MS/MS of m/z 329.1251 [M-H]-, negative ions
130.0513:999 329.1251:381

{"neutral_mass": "330.1328", "formula": "C16H18N4O4", "smiles": "Cc1c(CC(=O)N2CCOC(C(=O)O)C2)nnn1-c1ccccc1", "name": "4-[2-(5-methyl-1-phenyl-1H-1,2,3-triazol-4-yl)acetyl]morpholine-2-carboxylic acid", "instrument": "Bruker timsTOF Pro 2", "collision_energy": "stepped 20/40/60 eV", "ccs": "174.0"}
